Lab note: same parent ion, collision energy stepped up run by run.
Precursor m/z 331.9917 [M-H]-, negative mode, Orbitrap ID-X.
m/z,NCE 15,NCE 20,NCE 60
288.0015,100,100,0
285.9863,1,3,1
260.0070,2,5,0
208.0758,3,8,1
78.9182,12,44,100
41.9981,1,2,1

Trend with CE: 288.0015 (C14H11BrNO-) dominant early, 78.9182 (Br-) dominant late.
Annotate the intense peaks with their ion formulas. 288.0015 C14H11BrNO-, 78.9182 Br-
Formula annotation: C15H12BrNO3
What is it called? Bromfenac
Suggested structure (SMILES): Nc1c(CC(=O)O)cccc1C(=O)c1ccc(Br)cc1
